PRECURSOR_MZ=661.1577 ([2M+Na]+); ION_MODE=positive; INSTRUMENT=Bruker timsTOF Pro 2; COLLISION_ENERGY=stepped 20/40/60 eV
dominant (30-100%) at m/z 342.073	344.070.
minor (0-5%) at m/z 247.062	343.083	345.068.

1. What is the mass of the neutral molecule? 319.0836
2. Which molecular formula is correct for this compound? C14H14ClN5O2
